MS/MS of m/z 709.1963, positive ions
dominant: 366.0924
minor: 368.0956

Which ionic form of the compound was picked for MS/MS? [2M+Na]+
Molecule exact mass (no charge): 343.1031
So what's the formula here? C16H16F3NO4
Assign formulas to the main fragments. 366.0924 C16H16F3NNaO4+
Instrument: Bruker timsTOF Pro 2
Collision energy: 20/40/60 eV combined
CCS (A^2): 241.2
